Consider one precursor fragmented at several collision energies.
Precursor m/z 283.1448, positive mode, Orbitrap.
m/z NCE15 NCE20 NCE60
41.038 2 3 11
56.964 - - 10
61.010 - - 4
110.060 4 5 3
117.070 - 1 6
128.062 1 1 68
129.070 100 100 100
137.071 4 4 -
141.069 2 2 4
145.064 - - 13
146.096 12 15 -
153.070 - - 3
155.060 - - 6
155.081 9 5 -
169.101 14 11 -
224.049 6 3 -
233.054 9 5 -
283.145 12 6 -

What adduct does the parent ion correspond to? [M+H]+. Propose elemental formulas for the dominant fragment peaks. 146.096 C10H12N+; 129.070 C10H9+; 128.062 C10H8+; 41.038 C3H5+. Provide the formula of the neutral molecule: C17H18N2O2. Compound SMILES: N1=C(C2CC2)CC(C(=O)NC2C3Cc4ccccc4C32)O1.
